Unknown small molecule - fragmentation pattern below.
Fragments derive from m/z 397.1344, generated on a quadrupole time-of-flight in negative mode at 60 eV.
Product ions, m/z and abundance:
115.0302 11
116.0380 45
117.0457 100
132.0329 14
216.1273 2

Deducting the [M-H]- adduct from the precursor gives 397.1344 + 1.0073 = 398.1417 Da.
Tolerance 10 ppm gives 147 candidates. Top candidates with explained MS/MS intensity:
C21H28Cl2O3 +0.3 ppm, 100%
C28H18N2O -0.6 ppm, 100%
C20H22N4O3S +1.0 ppm, 100%
Coverage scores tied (C20H22N4O3S, C21H28Cl2O3); formula set to C20H22N4O3S (+1.0 ppm, RDBE 12).
Product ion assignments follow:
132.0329 C7H4N2O-, loss of C13H17N2O2S
117.0457 C7H5N2-, loss of C13H16N2O3S
116.0380 C7H4N2-, loss of C13H17N2O3S
115.0302 C7H3N2-, loss of C13H18N2O3S
Substructures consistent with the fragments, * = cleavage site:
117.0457 *c1c[nH]c2ncccc12
116.0380 *c1c[nH]c2ncccc12
115.0302 *c1c[nH]c2ncccc12
Our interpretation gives N-[4-(2-methylpiperidine-1-carbonyl)phenyl]-1H-pyrrolo[2,3-b]pyridine-3-sulfonamide (C20H22N4O3S): CC1CCCCN1C(=O)c1ccc(NS(=O)(=O)c2c[nH]c3ncccc23)cc1
